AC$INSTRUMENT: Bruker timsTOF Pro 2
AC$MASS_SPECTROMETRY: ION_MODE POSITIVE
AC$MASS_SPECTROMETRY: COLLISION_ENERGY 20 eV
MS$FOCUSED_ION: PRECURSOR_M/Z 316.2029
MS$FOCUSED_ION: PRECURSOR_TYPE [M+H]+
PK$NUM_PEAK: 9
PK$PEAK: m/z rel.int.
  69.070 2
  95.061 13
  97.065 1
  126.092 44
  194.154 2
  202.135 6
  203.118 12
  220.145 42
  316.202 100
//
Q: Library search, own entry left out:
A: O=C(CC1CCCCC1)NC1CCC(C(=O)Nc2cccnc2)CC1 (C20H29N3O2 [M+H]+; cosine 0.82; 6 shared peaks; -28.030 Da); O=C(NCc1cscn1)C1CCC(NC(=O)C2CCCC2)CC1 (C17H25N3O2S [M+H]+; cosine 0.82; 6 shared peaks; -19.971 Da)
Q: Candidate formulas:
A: C10H27ClFN7O (+2.1 ppm), C18H25N3O2 (+3.0 ppm), C8H23F2N9O2 (+4.3 ppm); 19 CHNOPSFCl formulas within 10 ppm
Q: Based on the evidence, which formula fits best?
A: C18H25N3O2
Q: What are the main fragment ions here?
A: 220.145 C12H18N3O+, 126.092 C7H12NO+, 95.061 C5H7N2+
Q: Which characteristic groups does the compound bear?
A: amide; pyridine
Q: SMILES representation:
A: O=C(Nc1cccnc1)C1CCC(NC(=O)C2CCCC2)CC1
